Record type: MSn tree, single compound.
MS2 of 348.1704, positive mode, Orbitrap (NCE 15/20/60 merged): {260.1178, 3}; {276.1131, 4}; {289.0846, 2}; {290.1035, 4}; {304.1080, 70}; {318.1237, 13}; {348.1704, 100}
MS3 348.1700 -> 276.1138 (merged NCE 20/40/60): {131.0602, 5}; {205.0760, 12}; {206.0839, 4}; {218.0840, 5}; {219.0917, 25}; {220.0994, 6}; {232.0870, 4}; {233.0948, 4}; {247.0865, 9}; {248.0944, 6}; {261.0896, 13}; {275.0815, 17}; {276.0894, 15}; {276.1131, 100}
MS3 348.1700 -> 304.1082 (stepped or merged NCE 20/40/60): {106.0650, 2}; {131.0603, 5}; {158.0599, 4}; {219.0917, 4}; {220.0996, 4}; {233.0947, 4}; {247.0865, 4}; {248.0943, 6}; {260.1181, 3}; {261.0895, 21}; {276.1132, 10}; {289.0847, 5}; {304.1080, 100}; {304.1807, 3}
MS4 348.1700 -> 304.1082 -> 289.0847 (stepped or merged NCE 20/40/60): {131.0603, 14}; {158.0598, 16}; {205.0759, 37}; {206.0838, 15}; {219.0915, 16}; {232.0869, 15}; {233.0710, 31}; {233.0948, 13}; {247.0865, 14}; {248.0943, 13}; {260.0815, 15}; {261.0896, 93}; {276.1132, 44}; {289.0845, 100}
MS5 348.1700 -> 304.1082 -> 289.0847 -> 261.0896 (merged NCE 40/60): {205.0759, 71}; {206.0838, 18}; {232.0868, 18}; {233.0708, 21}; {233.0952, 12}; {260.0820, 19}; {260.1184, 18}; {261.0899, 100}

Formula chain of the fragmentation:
C21H22N3O2+ -(C4H8O)-> C17H14N3O+
C21H22N3O2+ -(C3H8)-> C18H14N3O2+ -(CH3)-> C17H11N3O2+ -(CO)-> C16H11N3O+
By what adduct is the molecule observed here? [M+H]+. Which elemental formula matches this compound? C21H21N3O2. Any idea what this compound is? Coumarin 30. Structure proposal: CCN(CC)c1ccc2cc(-c3nc4ccccc4n3C)c(=O)oc2c1.
